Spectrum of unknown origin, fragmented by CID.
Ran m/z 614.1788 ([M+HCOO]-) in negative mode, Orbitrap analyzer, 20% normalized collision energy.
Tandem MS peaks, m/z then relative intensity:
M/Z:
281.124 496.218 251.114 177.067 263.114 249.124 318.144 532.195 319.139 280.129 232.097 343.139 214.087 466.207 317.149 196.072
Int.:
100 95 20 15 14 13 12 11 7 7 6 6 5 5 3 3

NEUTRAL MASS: 569.1808
FORMULA: C25H33Cl2N5O6
NP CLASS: Amino acids and Peptides / Oligopeptides / Cyclic peptides
SMILES: CCC1NC(=O)C2C(Cl)C(Cl)CN2C(=O)C(CC)NC(=O)CC(c2ccccc2)NC(=O)C(CO)NC1=O
NAME: actinc
MAIN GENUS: Aster
